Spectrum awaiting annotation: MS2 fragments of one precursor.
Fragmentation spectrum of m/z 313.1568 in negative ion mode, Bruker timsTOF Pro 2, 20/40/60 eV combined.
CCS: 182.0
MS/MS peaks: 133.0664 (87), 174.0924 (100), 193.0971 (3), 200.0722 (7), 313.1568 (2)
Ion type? [M-H]-
Formula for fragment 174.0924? C11H12NO-
Empirical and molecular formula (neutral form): C18H22N2O3
Proposed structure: Cc1c(C(C)NC(=O)NC2C=CC(CO)C2)oc2ccccc12
